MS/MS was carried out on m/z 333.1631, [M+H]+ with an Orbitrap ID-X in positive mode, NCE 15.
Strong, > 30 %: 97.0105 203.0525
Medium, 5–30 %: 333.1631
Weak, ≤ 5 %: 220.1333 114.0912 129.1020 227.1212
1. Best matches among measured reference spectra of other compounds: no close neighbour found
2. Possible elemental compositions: C18H24N2O2S (-0.1 ppm), C13H27F2O5P (-1.8 ppm), C14H27ClF2O4 (-2.3 ppm), C13H25ClN6S (+2.5 ppm), C20H25ClO2 (+4.6 ppm); 25 CHNOPSFCl formulas within 5 ppm
3. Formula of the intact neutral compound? C18H24N2O2S
4. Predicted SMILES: c1csc(COc2ccc(CNCCN3CCOCC3)cc2)c1
